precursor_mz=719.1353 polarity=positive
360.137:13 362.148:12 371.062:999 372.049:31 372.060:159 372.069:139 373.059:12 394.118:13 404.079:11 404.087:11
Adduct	[2M+Na]+
Neutral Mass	348.0722
Formula	C17H11F3N2O3
Instrument	Bruker timsTOF Pro 2
Collision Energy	20 eV
Ccs	257.4
